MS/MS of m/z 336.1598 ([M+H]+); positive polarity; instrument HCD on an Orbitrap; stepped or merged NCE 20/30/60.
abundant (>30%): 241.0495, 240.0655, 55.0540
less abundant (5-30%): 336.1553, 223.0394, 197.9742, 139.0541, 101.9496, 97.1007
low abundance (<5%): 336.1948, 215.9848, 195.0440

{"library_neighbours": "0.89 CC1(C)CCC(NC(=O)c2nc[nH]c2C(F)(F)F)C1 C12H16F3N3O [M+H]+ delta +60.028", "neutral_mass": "335.1521", "formula": "C21H21NO3", "smiles": "CC1CCCCC1NC(=O)c1cc2c(ccc3ccccc32)oc1=O"}
